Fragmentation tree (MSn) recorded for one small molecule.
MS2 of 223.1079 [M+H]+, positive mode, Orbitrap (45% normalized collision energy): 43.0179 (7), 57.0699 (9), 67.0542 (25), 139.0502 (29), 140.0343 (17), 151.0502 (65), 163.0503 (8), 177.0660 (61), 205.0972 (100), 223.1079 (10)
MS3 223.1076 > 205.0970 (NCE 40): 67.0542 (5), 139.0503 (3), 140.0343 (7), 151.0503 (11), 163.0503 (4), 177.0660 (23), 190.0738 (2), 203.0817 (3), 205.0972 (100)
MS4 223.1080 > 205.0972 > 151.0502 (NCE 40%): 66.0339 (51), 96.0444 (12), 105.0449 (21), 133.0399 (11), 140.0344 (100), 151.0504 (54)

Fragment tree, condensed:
C11H15N2O3+ -(H2O)-> C11H13N2O2+ -(C4H6)-> C7H7N2O2+
Question: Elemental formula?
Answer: C11H14N2O3
Question: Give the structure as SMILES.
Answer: O=C(O)c1ccnc(N2CCCC2CO)c1
